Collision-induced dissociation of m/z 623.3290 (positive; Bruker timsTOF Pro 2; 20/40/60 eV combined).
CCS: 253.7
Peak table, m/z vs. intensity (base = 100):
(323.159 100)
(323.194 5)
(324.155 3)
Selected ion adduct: [2M+Na]+. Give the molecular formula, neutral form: C15H20N6O.
